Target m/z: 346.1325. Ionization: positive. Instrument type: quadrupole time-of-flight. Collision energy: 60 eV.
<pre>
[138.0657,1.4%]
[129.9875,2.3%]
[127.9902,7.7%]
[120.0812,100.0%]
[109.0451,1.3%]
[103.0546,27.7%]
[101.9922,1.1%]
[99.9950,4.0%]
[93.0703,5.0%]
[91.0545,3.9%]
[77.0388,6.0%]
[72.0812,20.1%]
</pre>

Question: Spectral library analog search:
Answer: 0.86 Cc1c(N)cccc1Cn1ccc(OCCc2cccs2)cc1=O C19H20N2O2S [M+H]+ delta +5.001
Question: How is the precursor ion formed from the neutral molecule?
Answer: [M+H]+
Question: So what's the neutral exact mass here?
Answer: 345.1244
Question: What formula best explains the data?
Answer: C18H20ClN3O2
Question: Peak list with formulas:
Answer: 127.9902 C5H3ClNO+; 120.0812 C8H10N+; 103.0546 C8H7+; 99.9950 C4H3ClN+; 93.0703 C7H9+; 91.0545 C7H7+; 77.0388 C6H5+; 72.0812 C4H10N+
Question: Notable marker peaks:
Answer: 120.0812 = phenylalanine immonium, 91.0545 = benzyl/tropylium, 77.0388 = phenyl
Question: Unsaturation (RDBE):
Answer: 10
Question: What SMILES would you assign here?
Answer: O=C(NC(Cc1ccccc1)C(=O)N1CCCC1)c1cc(Cl)c[nH]1
